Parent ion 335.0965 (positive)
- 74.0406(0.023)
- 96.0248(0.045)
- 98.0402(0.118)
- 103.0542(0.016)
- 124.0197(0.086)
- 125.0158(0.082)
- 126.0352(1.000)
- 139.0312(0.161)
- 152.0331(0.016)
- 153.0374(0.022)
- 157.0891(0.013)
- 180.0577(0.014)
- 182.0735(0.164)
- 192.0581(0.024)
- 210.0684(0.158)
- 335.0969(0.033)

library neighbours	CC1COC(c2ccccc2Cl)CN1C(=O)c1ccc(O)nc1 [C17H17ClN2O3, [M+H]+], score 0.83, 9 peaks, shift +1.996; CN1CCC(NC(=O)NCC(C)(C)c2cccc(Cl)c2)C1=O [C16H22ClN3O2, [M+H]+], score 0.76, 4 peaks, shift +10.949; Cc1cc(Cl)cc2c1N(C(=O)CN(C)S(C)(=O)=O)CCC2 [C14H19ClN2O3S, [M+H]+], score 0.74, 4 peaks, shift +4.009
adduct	[M+H]+
formula	C17H16ClFN2O2
fragments	210.0684 C11H13ClNO+; 182.0735 C10H13ClN+; 139.0312 C8H8Cl+; 126.0352 C6H5FNO+; 98.0402 C5H5FN+
smiles	CC1COC(c2ccccc2Cl)CN1C(=O)c1cncc(F)c1
instrument	Bruker timsTOF Pro 2
collision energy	40 eV
ccs	169.7
